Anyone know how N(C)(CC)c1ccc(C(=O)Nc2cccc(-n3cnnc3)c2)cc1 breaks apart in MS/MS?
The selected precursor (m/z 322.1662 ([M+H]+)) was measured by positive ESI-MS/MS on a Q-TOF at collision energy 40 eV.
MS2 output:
106.066 [3.8] [C7H8N+] 107.073 [2.0] [C7H9N+] 108.081 [3.1] [C7H10N+] 134.060 [46.4] [C8H8NO+] 134.097 [3.8] [C9H12N+] 136.113 [6.8] [C9H14N+] 148.076 [8.6] [C9H10NO+] 161.082 [2.0] [C8H9N4+] 162.092 [100.0] [C10H12NO+] 187.062 [12.6] [C9H7N4O+] 292.120 [10.1] [C16H14N5O+] 294.135 [7.3] [C16H16N5O+] 322.167 [11.7] [C18H20N5O+]
